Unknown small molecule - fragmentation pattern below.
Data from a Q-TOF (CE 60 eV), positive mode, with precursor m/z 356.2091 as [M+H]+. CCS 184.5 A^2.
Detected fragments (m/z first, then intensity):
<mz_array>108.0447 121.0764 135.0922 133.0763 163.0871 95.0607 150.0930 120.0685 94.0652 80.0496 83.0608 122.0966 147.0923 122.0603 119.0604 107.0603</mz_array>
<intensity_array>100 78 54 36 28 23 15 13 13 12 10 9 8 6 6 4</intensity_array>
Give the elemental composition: C19H25N5O2
Substructures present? amide, lactam, imidazole
Compound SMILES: Cc1[nH]ccc1C(=O)NCC1CCC(=O)N(C2CC2)C1c1nccn1C
